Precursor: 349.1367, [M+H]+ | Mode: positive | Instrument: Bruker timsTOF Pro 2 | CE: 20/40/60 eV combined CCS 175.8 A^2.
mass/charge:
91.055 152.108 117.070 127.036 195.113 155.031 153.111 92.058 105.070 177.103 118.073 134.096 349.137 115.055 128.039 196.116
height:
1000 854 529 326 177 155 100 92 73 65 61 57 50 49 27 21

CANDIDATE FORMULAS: C13H16N8O4 (-0.1 ppm), C10H25FN4O4S2 (-2.0 ppm), C18H18F2N2O3 (+2.5 ppm), C14H22F5O2P (+4.8 ppm), C26H17F (-5.8 ppm); 83 CHNOPSFCl formulas within 10 ppm
FORMULA: C18H18F2N2O3
PRECURSOR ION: C18H19F2N2O3+
FRAGMENTS: 152.108 C9H14NO+, 117.070 C9H9+, 91.055 C7H7+
DIAGNOSTIC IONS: 91.055 = benzyl/tropylium
SMILES: O=C(NC(CO)Cc1ccccc1)NC1COc2cc(F)cc(F)c21
